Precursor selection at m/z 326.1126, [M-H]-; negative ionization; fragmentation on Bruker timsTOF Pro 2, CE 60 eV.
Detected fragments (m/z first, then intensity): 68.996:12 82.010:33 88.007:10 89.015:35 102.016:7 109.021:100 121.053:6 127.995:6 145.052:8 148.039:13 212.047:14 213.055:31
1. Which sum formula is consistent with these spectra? C15H16F3N3O2
2. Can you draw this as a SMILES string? O(CC)c1cc(NC(=O)c2cnn(CC(F)(F)F)c2)ccc1C
